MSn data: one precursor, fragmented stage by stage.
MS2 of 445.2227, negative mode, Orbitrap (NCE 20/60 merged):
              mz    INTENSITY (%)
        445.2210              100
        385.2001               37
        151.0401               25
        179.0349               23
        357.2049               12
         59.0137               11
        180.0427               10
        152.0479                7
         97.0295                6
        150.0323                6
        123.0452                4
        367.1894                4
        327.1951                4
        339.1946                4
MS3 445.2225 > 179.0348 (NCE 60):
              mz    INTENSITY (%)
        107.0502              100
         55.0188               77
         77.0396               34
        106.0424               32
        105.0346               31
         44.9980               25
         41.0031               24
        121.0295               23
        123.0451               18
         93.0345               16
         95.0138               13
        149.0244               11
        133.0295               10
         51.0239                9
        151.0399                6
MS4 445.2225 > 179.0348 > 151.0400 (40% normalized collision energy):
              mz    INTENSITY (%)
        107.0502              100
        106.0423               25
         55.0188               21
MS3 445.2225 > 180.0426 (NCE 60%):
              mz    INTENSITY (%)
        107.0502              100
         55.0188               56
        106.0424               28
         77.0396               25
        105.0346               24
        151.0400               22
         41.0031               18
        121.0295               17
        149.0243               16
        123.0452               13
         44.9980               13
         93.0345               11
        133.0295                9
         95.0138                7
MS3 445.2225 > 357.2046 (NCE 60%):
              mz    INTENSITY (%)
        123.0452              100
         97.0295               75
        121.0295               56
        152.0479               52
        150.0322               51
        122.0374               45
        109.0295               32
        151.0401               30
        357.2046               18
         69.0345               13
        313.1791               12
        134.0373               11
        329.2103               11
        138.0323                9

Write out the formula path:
C25H33O7- -(C16H26O3)-> C9H7O4- -(CO)-> C8H7O3-
C25H33O7- -(C16H25O3)-> C9H8O4-
C25H33O7- -(C3H4O3)-> C22H29O4-
- State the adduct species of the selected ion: [M-H]-
- Determine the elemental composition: C25H34O7
- Resolved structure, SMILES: CC(=O)OC1C(O)CC2(C)C(CCC(C)C23Cc2c(O)cc(CO)c(C=O)c2O3)C1(C)C
- Organism(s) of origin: Stachybotrys chartarum
